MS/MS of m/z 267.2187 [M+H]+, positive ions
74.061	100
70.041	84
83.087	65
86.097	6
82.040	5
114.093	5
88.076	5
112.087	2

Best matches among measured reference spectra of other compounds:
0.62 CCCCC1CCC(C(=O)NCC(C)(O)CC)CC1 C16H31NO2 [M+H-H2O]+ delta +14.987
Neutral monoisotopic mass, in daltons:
266.2107
Assigned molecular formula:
C14H26N4O
Give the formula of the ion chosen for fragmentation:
C14H27N4O+
Structure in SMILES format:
CC(C)n1ncnc1CN(CCO)C1CCCCC1
Instrument:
Bruker timsTOF Pro 2
Collision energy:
60 eV
CCS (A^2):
166.1
